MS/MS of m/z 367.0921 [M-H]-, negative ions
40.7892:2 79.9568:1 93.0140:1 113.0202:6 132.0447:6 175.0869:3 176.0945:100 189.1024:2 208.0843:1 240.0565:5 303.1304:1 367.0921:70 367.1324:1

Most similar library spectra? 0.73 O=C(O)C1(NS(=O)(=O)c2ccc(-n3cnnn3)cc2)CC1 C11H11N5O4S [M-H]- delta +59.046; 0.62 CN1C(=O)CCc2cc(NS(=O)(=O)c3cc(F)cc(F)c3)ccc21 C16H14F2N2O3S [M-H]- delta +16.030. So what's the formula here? C17H18F2N2O3S. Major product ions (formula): 176.0945 C10H12N2O-, 132.0447 C8H6NO-, 113.0202 C6H3F2-. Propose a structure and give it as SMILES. CN(C)C(=O)Cc1ccc(NS(=O)(=O)Cc2cc(F)cc(F)c2)cc1. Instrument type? Orbitrap ID-X. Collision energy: NCE 20/45/60 merged.
